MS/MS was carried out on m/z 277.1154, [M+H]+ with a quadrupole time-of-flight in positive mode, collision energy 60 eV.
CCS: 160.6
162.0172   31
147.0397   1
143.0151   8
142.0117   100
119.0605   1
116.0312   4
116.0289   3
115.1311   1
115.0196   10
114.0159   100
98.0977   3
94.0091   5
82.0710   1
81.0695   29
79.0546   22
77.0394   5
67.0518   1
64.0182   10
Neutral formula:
C12H15F3N2O2
Fragment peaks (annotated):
162.0172 C6H3F3NO+, 94.0091 C5HFN+, 81.0695 C6H9+, 79.0546 C6H7+, 64.0182 C4H2N+
Name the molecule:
N-{[(1R,2S)-2-hydroxycyclopentyl]methyl}-5-(trifluoromethyl)-1H-pyrrole-2-carboxamide
Identify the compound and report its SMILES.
c1cc(C(F)(F)F)[nH]c1C(=O)NCC1CCCC1O
